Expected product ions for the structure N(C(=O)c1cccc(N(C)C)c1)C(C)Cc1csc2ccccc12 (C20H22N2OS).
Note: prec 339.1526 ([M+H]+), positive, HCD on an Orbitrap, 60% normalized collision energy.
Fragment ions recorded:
42.0336 12
79.0538 14
91.0538 10
120.0804 100
121.0882 12
122.0960 23
124.0753 12
134.0597 96
138.0910 49
142.0774 20
147.0260 72
148.0753 94
150.0784 11
173.0419 15
174.0497 37
175.0576 33
